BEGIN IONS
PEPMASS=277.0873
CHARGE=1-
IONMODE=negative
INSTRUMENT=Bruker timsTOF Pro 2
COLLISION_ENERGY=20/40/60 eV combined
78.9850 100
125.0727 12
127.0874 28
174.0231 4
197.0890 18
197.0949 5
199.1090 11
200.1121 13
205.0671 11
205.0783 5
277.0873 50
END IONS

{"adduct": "[M-H]-", "formula": "C10H18N2O5S", "smiles": "C1CCC(C(=O)N(C)CCC(=O)O)N1S(C)(=O)=O"}
